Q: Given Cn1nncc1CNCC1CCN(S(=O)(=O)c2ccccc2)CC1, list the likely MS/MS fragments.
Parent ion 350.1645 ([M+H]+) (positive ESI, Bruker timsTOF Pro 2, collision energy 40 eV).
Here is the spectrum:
77.0390	39	C6H5+
84.0561	100	C3H6N3+
95.0732	29	C6H9N+
96.0559	28	C4H6N3+
141.0007	51	C6H5O2S+
236.0742	38	C12H14NO2S+
238.0896	50	C12H16NO2S+
267.1161	26	C13H19N2O2S+
CCS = 177.0
